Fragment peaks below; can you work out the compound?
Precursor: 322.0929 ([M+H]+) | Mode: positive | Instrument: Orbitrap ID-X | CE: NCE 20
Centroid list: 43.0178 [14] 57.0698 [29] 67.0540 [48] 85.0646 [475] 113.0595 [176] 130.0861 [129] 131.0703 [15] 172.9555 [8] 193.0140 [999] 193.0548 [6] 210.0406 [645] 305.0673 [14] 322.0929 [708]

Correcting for [M+H]+, the parent compound comes out at 322.0929 - 1.0073 = 321.0856 Da.
Elemental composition C16H19NO2S2 (-0.3 ppm, RDBE 8), picked from 33 formulas within 5 ppm.
Going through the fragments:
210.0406 C10H12NS2+, loss of C6H8O2
193.0140 C10H9S2+, loss of C6H11NO2
130.0861 C6H12NO2+, loss of C10H8S2
113.0595 C6H9O2+, loss of C10H11NS2
85.0646 C5H9O+, loss of C11H11NOS2
Substructure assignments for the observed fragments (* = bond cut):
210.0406 *NCCc1ccc(-c2ccsc2)s1
193.0140 *CCc1ccc(-c2ccsc2)s1
130.0861 *NC(=O)C1CCOCC1
113.0595 *C(=O)C1CCOCC1
Correct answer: O=C(NCCc1ccc(-c2ccsc2)s1)C1CCOCC1 with formula C16H19NO2S2
